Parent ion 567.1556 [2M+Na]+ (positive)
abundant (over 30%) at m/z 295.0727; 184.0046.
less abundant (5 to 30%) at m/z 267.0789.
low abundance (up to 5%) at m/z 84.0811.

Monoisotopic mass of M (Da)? 272.0831. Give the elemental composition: C11H16N2O4S. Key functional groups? carboxylic acid, amide, lactam, thioether, pyrrolidine. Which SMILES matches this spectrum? CC1(C(=O)O)CCCN1C(=O)CN1CSCC1=O. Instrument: Bruker timsTOF Pro 2. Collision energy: 60 eV. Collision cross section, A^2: 217.0.
